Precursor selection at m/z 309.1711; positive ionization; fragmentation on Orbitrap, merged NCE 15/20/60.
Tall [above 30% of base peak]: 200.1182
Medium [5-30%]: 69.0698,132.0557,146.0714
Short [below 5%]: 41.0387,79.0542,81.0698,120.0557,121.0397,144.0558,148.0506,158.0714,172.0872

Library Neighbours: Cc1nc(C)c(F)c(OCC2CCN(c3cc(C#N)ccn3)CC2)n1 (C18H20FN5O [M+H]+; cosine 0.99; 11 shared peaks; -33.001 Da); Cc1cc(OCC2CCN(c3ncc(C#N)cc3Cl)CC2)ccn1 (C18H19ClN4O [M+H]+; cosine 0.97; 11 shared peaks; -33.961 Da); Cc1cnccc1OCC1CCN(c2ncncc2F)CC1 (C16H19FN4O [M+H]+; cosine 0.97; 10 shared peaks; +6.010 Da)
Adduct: [M+H]+
Formula: C18H20N4O
Smiles: Cc1cccnc1OCC1CCN(c2cccc(C#N)n2)CC1
